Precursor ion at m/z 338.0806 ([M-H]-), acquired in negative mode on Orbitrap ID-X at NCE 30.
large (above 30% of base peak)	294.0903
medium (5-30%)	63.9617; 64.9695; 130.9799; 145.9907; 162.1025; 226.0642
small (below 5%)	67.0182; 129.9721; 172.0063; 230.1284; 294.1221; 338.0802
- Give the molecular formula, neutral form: C14H17N3O5S
- Best-matching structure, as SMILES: Cn1cc(C(=O)O)c(C2CCCN(S(=O)(=O)c3ccoc3)C2)n1
